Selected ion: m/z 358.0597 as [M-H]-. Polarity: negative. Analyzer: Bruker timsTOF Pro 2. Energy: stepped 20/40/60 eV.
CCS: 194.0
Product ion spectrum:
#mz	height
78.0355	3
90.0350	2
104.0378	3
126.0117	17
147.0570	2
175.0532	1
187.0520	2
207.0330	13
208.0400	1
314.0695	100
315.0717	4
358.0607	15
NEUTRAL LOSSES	CO2 (carbon dioxide) to 314.0695
FORMULA	C17H14ClN3O4
SMILES	c1nc(C(=O)O)ccc1C(=O)NC1CCN(c2ccccc2Cl)C1=O
